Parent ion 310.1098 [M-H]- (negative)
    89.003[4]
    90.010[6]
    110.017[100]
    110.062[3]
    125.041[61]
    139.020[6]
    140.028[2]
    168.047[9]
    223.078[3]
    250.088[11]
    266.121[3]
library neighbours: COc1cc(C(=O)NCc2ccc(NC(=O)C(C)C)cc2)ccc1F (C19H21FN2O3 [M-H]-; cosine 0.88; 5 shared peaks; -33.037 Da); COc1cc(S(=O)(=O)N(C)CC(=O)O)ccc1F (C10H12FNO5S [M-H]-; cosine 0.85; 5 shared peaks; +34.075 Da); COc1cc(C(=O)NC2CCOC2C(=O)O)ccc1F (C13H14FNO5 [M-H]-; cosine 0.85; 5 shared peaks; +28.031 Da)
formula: C15H18FNO5
fragments: 250.088 C13H13FNO3-; 168.047 C8H7FNO2-; 139.020 C7H4FO2-; 125.041 C7H6FO-; 110.017 C6H3FO-
rdbe: 7
smiles: COc1cc(C(=O)NC(C(=O)O)C2CCOCC2)ccc1F
instrument: Bruker timsTOF Pro 2
collision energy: 40 eV
ccs: 176.2
